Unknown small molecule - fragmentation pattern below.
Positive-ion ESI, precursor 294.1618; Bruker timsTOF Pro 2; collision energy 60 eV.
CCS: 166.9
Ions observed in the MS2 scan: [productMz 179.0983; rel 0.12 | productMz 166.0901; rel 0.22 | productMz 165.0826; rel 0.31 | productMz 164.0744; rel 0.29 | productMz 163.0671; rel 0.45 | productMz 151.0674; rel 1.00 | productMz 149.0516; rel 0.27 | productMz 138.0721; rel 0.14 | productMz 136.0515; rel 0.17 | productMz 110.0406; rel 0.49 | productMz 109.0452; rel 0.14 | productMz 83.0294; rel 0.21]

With [M+H]+ as the ion type, we get M = 294.1618 - 1.0073 = 293.1545.
We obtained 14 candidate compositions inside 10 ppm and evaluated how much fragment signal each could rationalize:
C16H24NO2P +0.2 ppm, 56%
C15H20FN3O2 +1.9 ppm, 100%
C8H17F2N9O +7.2 ppm, 62%
C10H23N5O3S +8.1 ppm, 44%
The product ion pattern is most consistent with C15H20FN3O2 (mass error +1.9 ppm, RDBE 7).
Annotated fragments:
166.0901 C9H11FN2+, loss of C6H10NO2
165.0826 C9H10FN2+, loss of C6H11NO2
164.0744 C9H9FN2+, loss of C6H12NO2
163.0671 C9H8FN2+, loss of C6H13NO2
151.0674 C8H8FN2+, loss of C7H13NO2
149.0516 C8H6FN2+, loss of C7H15NO2
110.0406 C6H5FN+, loss of C9H16N2O2
Matched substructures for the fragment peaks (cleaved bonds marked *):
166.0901 *N1CCN(C)c2ccc(F)cc21
165.0826 *N1CCN(C)c2ccc(F)cc21
164.0744 *N1CCN(C)c2ccc(F)cc21
163.0671 *N1CCN(C)c2ccc(F)cc21
Identity: 2-(7-fluoro-4-methyl-1,2,3,4-tetrahydroquinoxalin-1-yl)-1-(morpholin-4-yl)ethan-1-one, C15H20FN3O2, structure c12cc(F)ccc1N(C)CCN2CC(=O)N1CCOCC1.
